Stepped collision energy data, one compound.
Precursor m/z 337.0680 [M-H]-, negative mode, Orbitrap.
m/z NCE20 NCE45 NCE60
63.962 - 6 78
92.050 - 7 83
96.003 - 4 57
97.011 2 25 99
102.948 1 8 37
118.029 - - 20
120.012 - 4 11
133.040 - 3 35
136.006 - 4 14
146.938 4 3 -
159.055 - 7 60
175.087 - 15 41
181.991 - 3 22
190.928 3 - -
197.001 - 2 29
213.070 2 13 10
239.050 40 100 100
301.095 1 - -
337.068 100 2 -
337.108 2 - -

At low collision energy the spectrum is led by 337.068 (C15H17N2O3S2-); at high energy, 239.050 (C10H11N2O3S-) takes over.
1. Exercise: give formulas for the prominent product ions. 239.050 C10H11N2O3S-, 213.070 C9H13N2O2S-, 197.001 C7H5N2O3S-, 181.991 C7H4NO3S-, 120.012 C3H6NO2S-, 118.029 C7H4NO-, 97.011 C5H5S-, 96.003 C5H4S-
2. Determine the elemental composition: C15H18N2O3S2
3. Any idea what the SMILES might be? CC(C)NS(=O)(=O)c1ccc(NC(=O)Cc2cccs2)cc1
